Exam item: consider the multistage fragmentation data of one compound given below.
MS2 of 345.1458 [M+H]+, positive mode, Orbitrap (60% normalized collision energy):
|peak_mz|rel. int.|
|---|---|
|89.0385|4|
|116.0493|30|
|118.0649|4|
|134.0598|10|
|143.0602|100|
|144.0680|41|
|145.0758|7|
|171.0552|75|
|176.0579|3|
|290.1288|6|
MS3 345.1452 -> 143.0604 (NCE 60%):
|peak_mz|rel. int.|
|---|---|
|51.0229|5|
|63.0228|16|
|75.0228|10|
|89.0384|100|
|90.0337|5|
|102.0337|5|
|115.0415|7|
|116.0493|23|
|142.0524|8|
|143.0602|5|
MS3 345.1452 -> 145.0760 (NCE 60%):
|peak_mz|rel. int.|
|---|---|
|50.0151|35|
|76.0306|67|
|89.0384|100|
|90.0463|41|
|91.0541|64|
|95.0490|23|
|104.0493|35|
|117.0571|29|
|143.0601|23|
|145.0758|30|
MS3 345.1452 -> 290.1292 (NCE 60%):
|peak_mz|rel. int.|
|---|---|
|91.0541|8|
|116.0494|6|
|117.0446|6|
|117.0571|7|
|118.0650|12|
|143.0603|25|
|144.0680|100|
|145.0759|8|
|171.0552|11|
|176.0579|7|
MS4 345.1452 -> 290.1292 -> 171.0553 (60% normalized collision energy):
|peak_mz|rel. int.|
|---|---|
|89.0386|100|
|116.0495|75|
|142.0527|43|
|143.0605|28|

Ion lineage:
C19H17N6O+ -(C10H10N4O)-> C9H7N2+
C19H17N6O+ -(C10H8N4O)-> C9H9N2+
{"formula": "C19H16N6O", "smiles": "Cc1nc(-c2cccc(NC(=O)c3ccc(-n4ccnc4)cc3)c2)n[nH]1"}
